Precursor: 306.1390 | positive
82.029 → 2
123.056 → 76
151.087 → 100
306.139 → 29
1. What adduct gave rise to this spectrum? [M+H]+
2. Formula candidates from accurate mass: C9H22F2N3O4P (+0.4 ppm), C14H19N5OS (+2.3 ppm), C11H17F6N3 (-3.1 ppm), C12H21FN3O3P (+4.2 ppm); 27 CHNOPSFCl formulas within 10 ppm
3. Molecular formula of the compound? C14H19N5OS
4. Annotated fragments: 151.087 C8H11N2O+; 123.056 C6H7N2O+
5. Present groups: amide; pyrazole
6. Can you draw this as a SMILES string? CCn1nc(C)c(C(=O)Nc2nc(C3(C)CC3)ns2)c1C
7. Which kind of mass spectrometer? Bruker timsTOF Pro 2
8. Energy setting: 20/40/60 eV combined
9. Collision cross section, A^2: 175.8
